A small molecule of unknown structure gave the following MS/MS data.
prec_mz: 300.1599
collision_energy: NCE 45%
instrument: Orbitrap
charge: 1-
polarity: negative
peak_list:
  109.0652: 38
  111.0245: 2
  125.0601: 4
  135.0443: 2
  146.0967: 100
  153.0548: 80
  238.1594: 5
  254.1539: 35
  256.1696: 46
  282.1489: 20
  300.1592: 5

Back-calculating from [M-H]-, 300.1599 + 1.0073 yields a neutral mass of 301.1672 Da.
Exam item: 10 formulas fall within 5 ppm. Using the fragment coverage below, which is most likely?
C8H21F2N7O3 -0.7 ppm, 62%
C13H24ClN5O +0.8 ppm, 72%
C12H24N5O2P +1.4 ppm, 74%
C18H23NO3 -2.0 ppm, 99%
Anyone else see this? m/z 238.1594 fits C17H20N- from C18H23NO3 but nothing from C12H24N5O2P.
The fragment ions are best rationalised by C18H23NO3 (delta -2.0 ppm, RDBE 8).
Fragment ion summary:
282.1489 C18H20NO2-, loss of water (H2O)
256.1696 C17H22NO-, loss of carbon dioxide (CO2)
254.1539 C17H20NO-, loss of formic acid (or H2O + CO) (CH2O2)
238.1594 C17H20N-, loss of CH2O3
153.0548 C8H9O3-, loss of C10H13N
146.0967 C10H12N-, loss of C8H10O3
125.0601 C7H9O2-, loss of C11H13NO
109.0652 C7H9O-, loss of C11H13NO2
Substructure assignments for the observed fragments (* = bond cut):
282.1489 *C(=O)C1CCCCC1C(=O)Nc1cccc2c1CCCC2
256.1696 *C1CCCCC1C(=O)Nc1cccc2c1CCCC2
254.1539 *C1CCCCC1C(=O)Nc1cccc2c1CCCC2
153.0548 *C(=O)C1CCCCC1C(=O)O
Output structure O=C(O)C1CCCCC1C(=O)Nc1cccc2c1CCCC2, formula C18H23NO3.
Mirror-image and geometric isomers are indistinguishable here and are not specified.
